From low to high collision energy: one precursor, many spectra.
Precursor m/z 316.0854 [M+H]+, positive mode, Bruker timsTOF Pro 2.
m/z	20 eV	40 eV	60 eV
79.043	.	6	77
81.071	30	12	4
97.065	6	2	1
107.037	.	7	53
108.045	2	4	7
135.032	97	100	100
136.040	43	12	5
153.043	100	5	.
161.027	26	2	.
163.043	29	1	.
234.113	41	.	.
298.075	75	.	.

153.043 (C7H7NO3+) dominates at low energy and 135.032 (C7H5NO2+) at high energy.
1. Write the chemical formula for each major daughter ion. 298.075 C13H16NO5S+; 163.043 C6H11O3S+; 161.027 C6H9O3S+; 153.043 C7H7NO3+; 136.040 C7H6NO2+; 135.032 C7H5NO2+; 107.037 C6H5NO+; 81.071 C6H9+
2. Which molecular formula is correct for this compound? C13H17NO6S
3. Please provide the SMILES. C1CCCC(CS(=O)(=O)Nc2cccc(C(=O)O)c2O)O1
